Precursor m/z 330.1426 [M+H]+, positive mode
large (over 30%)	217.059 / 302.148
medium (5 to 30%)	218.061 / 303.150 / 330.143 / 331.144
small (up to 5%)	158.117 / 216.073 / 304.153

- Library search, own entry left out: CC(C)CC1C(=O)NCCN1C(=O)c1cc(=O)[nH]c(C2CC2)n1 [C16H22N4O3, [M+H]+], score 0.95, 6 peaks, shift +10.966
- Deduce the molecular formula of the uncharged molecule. C15H18F3N3O2
- Formula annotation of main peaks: 302.148 C14H19F3N3O+, 217.059 C9H8F3N2O+
- Give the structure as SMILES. CC(C)CC1C(=O)NCCN1C(=O)c1ncccc1C(F)(F)F
- Identified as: 3-(2-methylpropyl)-4-[3-(trifluoromethyl)pyridine-2-carbonyl]piperazin-2-one
- MS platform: Bruker timsTOF Pro 2
- Energy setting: 20 eV
- Collision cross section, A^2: 166.8
